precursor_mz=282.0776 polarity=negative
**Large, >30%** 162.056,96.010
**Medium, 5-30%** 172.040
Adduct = [M-H]-
Candidate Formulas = C16H13NO4 (+1.5 ppm), C14H15F2NOS (+2.2 ppm), C11H13F4NO3 (+6.1 ppm), C7H18N5O3PS (-6.8 ppm); 35 CHNOPSFCl formulas within 10 ppm
Formula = C16H13NO4
Precursor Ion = C16H12NO4-
Smiles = O=C(O)c1cccc(N2C(=O)C3C4C=CC(C4)C3C2=O)c1
Instrument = Bruker timsTOF Pro 2
Collision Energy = 40 eV
Ccs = 173.6
